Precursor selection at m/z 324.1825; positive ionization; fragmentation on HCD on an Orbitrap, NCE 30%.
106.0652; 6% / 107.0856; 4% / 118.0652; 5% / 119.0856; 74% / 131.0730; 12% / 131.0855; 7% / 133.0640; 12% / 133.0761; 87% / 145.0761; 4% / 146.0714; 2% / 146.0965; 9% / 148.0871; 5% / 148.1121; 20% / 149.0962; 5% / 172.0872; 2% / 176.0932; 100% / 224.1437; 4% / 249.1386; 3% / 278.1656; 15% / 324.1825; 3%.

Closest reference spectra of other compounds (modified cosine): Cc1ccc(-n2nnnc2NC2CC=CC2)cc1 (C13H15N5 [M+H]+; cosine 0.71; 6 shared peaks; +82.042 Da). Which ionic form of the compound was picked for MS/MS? [M+H]+. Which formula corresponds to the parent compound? C18H21N5O. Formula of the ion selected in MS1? C18H22N5O+. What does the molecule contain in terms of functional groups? alcohol, benzene ring. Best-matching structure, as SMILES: Cc1ccc(-n2nnnc2NCC(O)c2cc(C)cc(C)c2)cc1.
